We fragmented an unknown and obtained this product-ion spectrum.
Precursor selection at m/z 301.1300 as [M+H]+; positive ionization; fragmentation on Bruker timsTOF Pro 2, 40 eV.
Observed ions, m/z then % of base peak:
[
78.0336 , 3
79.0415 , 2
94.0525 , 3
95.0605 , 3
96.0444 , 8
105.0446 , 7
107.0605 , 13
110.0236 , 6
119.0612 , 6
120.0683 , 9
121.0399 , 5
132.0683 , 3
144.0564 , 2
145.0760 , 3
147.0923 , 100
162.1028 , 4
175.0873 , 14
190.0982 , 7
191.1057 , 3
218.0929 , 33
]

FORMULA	C15H16N4O3
GROUPS	amide, lactam, pyridine
NAME	5-methyl-N-[2-oxo-1-(pyridin-3-yl)piperidin-3-yl]-1,2-oxazole-3-carboxamide
SMILES	Cc1cc(C(=O)NC2CCCN(c3cccnc3)C2=O)no1
